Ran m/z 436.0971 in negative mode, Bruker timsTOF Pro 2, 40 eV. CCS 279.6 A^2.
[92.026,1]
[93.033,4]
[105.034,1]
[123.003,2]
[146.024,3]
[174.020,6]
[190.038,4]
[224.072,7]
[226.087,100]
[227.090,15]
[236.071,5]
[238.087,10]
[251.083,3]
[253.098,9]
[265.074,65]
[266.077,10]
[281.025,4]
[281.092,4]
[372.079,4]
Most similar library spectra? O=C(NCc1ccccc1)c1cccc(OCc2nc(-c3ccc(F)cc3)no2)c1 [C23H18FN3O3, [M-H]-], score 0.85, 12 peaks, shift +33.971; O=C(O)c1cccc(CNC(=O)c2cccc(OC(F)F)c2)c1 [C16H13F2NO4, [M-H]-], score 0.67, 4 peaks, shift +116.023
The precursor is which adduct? [M+HCOO]-
Elemental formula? C21H17N3O3S
Translate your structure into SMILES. O=C(NCc1ccccc1)c1cccc(OCc2nc(-c3ccsc3)no2)c1
